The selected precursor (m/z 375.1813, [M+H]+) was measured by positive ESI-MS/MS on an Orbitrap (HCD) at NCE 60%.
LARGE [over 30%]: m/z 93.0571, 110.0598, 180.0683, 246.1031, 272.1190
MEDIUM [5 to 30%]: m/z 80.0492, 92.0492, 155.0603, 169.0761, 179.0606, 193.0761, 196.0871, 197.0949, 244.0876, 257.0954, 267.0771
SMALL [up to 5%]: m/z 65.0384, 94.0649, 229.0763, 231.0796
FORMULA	C22H22N4O2
GROUPS	nitrile; carbamate; benzene ring; pyridine; indole
SMILES	CC(C)OC(=O)NC1Cc2c(n(Cc3ccccn3)c3ccc(C#N)cc23)C1
